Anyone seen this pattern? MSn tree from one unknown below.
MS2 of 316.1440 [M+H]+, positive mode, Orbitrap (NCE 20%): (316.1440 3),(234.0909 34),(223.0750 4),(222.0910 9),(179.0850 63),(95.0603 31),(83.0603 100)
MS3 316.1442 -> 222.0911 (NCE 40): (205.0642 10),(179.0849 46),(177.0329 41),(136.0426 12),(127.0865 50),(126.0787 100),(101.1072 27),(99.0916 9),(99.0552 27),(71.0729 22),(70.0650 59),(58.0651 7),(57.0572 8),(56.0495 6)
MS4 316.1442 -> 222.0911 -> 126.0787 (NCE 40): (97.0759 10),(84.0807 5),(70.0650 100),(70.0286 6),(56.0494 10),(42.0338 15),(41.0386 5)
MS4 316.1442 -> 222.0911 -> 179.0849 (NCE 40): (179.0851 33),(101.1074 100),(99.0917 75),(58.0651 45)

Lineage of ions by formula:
C12H22N5O3S+ -(C5H6N2)-> C7H16N3O3S+ -(CH6NO2S)-> C6H10N2O+
C12H22N5O3S+ -(C5H6N2)-> C7H16N3O3S+ -(CHNO)-> C6H15N2O2S+
FORMULA: C12H21N5O3S
SMILES: c1(CNC(=O)N2CCCN(S(C)(=O)=O)CC2)cn[nH]c1C
NAME: 4-methanesulfonyl-N-[(3-methyl-1H-pyrazol-4-yl)methyl]-1,4-diazepane-1-carboxamide
